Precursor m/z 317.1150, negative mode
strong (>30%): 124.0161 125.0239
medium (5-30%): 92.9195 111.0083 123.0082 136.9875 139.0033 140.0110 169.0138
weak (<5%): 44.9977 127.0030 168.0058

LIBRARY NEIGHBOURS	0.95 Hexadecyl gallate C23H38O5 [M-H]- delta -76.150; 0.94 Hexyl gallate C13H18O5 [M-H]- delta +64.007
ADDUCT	[M+Cl]-
CANDIDATE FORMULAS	C8H19FN6O4 (+1.5 ppm), C15H22O5 (-4.0 ppm), C13H21F3O3 (+4.7 ppm), C19H22S (+4.9 ppm); 10 CHNOPSFCl formulas within 5 ppm
FORMULA	C15H22O5
SMILES	CCCCCCCCOC(=O)c1cc(O)c(O)c(O)c1
NAME	Octyl gallate
INSTRUMENT	Orbitrap ID-X
COLLISION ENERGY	60% (normalized)
